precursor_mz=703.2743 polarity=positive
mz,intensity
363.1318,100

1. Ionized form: [2M+Na]+
2. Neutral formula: C19H20N2O4
3. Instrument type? Bruker timsTOF Pro 2
4. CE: 40 eV
5. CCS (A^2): 253.8
